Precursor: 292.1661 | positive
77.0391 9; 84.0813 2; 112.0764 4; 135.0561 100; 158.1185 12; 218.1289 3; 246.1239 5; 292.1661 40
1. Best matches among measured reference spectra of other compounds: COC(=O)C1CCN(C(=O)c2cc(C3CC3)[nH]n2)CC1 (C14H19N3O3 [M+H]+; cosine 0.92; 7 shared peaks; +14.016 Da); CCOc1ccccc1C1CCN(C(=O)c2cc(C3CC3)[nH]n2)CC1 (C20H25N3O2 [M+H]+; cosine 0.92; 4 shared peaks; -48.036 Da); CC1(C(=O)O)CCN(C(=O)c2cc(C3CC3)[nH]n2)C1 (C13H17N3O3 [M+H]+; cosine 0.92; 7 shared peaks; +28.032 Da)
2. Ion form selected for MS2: [M+H]+
3. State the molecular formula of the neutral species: C15H21N3O3
4. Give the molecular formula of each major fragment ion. 246.1239 C13H16N3O2+, 158.1185 C8H16NO2+, 135.0561 C7H7N2O+, 112.0764 C6H10NO+, 77.0391 C6H5+
5. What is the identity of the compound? ethyl 1-{1H,4H,5H,6H-cyclopenta[c]pyrazole-3-carbonyl}piperidine-4-carboxylate
6. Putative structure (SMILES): CCOC(=O)C1CCN(C(=O)c2n[nH]c3c2CCC3)CC1
7. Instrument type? Bruker timsTOF Pro 2
8. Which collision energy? 20/40/60 eV combined
9. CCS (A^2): 169.6
